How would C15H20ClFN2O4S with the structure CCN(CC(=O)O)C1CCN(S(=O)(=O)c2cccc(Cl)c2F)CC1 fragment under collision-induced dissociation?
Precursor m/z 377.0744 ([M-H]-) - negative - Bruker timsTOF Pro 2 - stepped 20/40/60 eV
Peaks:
#M/Z,intensity
128.992,28
174.962,11
187.957,6
192.953,27
207.964,23
313.078,8
333.085,15
377.074,100
